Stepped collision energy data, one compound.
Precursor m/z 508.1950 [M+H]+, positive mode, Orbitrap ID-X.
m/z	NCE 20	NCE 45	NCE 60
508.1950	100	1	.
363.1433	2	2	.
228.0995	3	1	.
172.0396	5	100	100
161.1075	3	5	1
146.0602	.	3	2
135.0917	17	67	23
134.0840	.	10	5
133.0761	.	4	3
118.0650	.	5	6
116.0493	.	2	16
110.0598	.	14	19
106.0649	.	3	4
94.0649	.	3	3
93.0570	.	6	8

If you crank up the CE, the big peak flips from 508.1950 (C27H25F3N5O2+) to 172.0396 (C10H6NO2+).
Fragments: 172.0396 C10H6NO2+; 135.0917 C8H11N2+; 116.0493 C8H6N+
Formula: C27H24F3N5O2
Class: Benzene and substituted derivatives / Anilides
Name: SPHINX31
Smiles: O=C(Nc1cc(C(F)(F)F)ccc1N1CCN(Cc2ccccn2)CC1)c1ccc(-c2ccncc2)o1
